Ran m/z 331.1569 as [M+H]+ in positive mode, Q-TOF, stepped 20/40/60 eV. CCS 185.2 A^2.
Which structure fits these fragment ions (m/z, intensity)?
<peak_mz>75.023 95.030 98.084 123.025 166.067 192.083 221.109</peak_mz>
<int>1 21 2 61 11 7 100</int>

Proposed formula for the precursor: C17H20FN4O2+. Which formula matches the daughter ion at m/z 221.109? C12H14FN2O+. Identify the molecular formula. C17H19FN4O2. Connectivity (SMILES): O=C(c1cccc(F)c1)N1CCN(Cc2nc(C3CC3)no2)CC1.
